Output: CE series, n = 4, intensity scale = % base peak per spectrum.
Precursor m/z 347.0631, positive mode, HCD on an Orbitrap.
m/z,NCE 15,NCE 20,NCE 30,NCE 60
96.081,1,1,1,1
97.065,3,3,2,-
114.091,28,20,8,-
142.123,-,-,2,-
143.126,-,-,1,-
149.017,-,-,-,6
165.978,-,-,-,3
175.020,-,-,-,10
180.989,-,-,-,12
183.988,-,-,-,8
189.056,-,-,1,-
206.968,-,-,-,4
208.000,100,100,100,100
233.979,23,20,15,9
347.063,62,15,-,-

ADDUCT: [M+H]+
FRAGMENTS: 233.979 C9H4N3OS2+, 208.000 C8H6N3S2+, 114.091 C6H12NO+
FORMULA: C15H14N4O2S2
SMILES: C=CC1OCCC1NC(=O)Nc1nc2ccc3scnc3c2s1
